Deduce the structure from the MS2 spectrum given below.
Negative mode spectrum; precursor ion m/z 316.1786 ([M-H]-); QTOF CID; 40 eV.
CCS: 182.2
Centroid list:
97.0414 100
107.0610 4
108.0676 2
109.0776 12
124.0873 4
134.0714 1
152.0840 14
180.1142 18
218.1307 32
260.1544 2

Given [M-H]-, one obtains M = 316.1786 + 1.0073 = 317.1859 Da.
16 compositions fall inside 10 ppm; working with C16H23N5O2 (+2.2 ppm; RDBE 8).
Formulas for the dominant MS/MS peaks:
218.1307 C12H16N3O-, loss of C4H6N2O
180.1142 C9H14N3O-, loss of C7H8N2O
152.0840 C7H10N3O-, loss of C9H12N2O
124.0873 C6H10N3-, loss of C10H12N2O2
109.0776 C6H9N2-, loss of C10H13N3O2
107.0610 C6H7N2-, loss of C10H15N3O2
97.0414 C4H5N2O-, loss of C12H17N3O
Likely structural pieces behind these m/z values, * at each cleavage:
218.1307 *C1CCCN(C(=O)c2c[nH]c(C(C)C)n2)C1
180.1142 *N1CCCC(c2noc(CC)n2)C1
109.0776 *c1c[nH]c(C(C)C)n1
107.0610 *c1c[nH]c(C(C)C)n1
Answer: 3-(5-ethyl-1,2,4-oxadiazol-3-yl)-1-[2-(propan-2-yl)-1H-imidazole-4-carbonyl]piperidine; C16H23N5O2; CCc1nc(C2CCCN(C(=O)c3c[nH]c(C(C)C)n3)C2)no1
Stereochemistry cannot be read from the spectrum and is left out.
